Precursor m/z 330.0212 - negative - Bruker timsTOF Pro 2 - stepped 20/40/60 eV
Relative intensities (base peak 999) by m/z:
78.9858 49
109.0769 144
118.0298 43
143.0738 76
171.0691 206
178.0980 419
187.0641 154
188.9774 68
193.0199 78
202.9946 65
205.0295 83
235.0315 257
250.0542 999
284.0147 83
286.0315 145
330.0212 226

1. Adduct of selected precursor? [M-H]-
2. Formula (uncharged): C13H14ClNO5S
3. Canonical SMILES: CS(=O)(=O)c1ccc(Cl)c(C(=O)N(CC(=O)O)C2CC2)c1
